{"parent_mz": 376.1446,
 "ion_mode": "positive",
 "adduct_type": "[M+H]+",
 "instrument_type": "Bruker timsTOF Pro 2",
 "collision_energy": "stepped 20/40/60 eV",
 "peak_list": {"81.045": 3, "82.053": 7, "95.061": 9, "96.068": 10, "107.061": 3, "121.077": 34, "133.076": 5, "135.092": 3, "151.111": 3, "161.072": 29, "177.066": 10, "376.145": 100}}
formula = C17H21N5O3S
groups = sulfonamide, benzene ring, imidazole
smiles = Cn1c(=O)n(C)c2cc(S(=O)(=O)NCC3CCc4nccn4C3)ccc21
